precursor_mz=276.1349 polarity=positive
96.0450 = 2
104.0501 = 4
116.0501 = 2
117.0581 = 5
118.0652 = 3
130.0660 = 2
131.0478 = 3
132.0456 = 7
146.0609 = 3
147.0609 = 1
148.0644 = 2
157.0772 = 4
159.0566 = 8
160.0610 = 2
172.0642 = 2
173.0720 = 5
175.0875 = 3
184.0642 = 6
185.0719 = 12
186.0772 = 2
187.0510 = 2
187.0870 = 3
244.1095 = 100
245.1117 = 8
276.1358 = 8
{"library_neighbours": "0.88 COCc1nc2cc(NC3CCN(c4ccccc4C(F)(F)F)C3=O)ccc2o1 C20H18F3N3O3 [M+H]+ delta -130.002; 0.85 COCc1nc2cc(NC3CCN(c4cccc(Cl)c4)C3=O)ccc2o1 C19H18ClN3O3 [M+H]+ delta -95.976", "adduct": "[M+H]+", "neutral_mass": "275.1270", "formula": "C14H17N3O3", "fragments": "244.1095 C13H14N3O2+; 185.0719 C11H9N2O+; 184.0642 C11H8N2O+; 173.0720 C10H9N2O+; 159.0566 C9H7N2O+; 157.0772 C10H9N2+; 132.0456 C8H6NO+; 117.0581 C8H7N+", "smiles": "COCc1nc2cc(NC3CCN(C)C3=O)ccc2o1", "name": "3-{[2-(methoxymethyl)-1,3-benzoxazol-5-yl]amino}-1-methylpyrrolidin-2-one", "instrument": "Bruker timsTOF Pro 2", "collision_energy": "20/40/60 eV combined", "ccs": "166.1"}
